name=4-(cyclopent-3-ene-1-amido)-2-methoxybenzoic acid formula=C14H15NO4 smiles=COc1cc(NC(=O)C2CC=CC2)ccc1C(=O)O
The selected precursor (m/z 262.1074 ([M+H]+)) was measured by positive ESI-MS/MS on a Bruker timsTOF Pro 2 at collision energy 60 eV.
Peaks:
77.0398 10
79.0426 69
92.0502 33
94.0660 9
107.0374 100
120.0447 20
135.0320 26
150.0555 46
